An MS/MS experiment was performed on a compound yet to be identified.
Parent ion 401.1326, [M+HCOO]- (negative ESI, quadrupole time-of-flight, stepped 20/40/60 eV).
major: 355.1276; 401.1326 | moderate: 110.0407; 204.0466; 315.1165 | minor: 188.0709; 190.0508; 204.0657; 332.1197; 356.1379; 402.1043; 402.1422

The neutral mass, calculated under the [M+HCOO]- assumption, is 401.1326 - 44.9982 = 356.1344 Da.
Elemental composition C17H19F3N2O3 (-1.1 ppm, RDBE 8), picked from 80 formulas within 10 ppm.
Interpretation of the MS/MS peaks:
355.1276 C17H18F3N2O3-, loss of formic acid from the adduct (CH2O2)
204.0466 C11H7FNO2-, loss of C7H13F2NO3
188.0709 C11H10NO2-, loss of C7H10F3NO3
110.0407 C6H5FN-, loss of C12H15F2NO5
We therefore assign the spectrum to O=C(C1CC(=O)N(c2ccccc2F)C1)N1CCC(O)(C(F)F)CC1, a compound of formula C17H19F3N2O3.
Stereochemical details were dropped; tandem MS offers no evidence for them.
